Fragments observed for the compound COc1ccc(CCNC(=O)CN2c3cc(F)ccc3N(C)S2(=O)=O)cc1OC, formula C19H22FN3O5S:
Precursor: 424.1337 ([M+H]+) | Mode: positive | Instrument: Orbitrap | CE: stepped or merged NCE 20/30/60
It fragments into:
**SMALL PEAKS (0-5%)** 79.054 [C6H7+], 91.054 [C7H7+], 105.070 [C8H9+], 133.065 [C9H9O+], 134.072, 135.044 [C8H7O2+], 153.082 [C8H10FN2+], 194.118 [C11H16NO2+], 424.133 [C19H23FN3O5S+]
**MID-SIZE PEAKS (5-30%)** 110.040 [C6H5FN+], 150.067
**BIG PEAKS (30-100%)** 151.067 [C8H8FN2+], 165.091 [C10H13O2+]
